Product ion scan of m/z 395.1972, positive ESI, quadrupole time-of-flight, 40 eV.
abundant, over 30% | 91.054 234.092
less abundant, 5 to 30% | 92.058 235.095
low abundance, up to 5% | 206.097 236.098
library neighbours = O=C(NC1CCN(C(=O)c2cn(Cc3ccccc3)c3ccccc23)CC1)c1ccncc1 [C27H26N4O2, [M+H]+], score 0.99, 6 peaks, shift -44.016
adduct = [M+H]+
formula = C23H26N2O4
groups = amide; alcohol; methoxy; benzene ring; indole
smiles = COCC1(O)CCOCC1NC(=O)c1cn(Cc2ccccc2)c2ccccc12
